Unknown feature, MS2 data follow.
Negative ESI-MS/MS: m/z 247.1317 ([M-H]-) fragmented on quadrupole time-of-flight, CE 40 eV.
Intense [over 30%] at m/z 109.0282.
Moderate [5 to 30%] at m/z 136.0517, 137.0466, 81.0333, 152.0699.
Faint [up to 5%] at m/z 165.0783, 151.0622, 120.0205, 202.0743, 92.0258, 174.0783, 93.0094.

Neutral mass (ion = [M-H]-): 247.1317 + 1.0073 = 248.1390 Da.
Only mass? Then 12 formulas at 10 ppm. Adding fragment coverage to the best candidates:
C11H16N6O +1.7 ppm, 97%
C8H17FN6O2 -2.9 ppm, 72%
C9H21N4O2P -5.0 ppm, 88%
C10H21ClN4O -5.7 ppm, 69%
C11H16N6O was retained as the molecular formula: +1.7 ppm, RDBE 7, best fragment agreement.
MS2 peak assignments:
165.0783 C7H9N4O-, loss of C4H6N2
152.0699 C6H8N4O-, loss of C5H7N2
151.0622 C6H7N4O-, loss of C5H8N2
137.0466 C5H5N4O-, loss of C6H10N2
136.0517 C6H6N3O-, loss of C5H9N3
120.0205 C5H2N3O-, loss of C6H13N3
Our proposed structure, CN(C)C(=O)c1cn[nH]c1NCc1ccnn1C, matches the formula C11H16N6O.
